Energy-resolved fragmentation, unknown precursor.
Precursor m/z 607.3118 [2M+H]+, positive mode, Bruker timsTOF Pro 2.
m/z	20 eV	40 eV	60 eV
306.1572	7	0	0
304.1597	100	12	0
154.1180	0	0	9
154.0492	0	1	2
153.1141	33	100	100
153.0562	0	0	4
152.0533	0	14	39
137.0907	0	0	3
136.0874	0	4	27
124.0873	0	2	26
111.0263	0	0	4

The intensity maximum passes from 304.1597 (C15H22N5S+) at low energy to 153.1141 (C7H13N4+) at high energy.
Which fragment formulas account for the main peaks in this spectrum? 304.1597 C15H22N5S+; 153.1141 C7H13N4+; 152.0533 C8H10NS+; 136.0874 C7H10N3+; 124.0873 C6H10N3+
Which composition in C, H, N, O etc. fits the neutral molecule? C15H21N5S
Give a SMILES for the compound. c1(C)nc2c(s1)C(NCc1nnc3n1CCCC3)CCC2
